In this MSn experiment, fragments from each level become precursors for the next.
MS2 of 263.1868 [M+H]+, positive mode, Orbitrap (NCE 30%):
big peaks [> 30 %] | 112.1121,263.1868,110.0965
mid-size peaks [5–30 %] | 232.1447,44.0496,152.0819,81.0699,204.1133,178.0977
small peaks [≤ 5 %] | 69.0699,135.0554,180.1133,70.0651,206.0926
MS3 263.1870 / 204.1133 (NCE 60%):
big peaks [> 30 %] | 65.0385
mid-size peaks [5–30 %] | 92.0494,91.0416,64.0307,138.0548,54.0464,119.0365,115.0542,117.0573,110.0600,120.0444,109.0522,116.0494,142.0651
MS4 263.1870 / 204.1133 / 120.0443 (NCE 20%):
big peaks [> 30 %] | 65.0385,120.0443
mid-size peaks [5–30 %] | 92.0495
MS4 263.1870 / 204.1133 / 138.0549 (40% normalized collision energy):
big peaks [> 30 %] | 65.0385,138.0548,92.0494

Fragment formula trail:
C14H23N4O+, minus C3H9N gives C11H14N3O+, minus C4H8N2 gives C7H6NO+
formula: C14H22N4O
smiles: CC1CC(NC(=O)c2ccnc(CN)c2)CCN1C
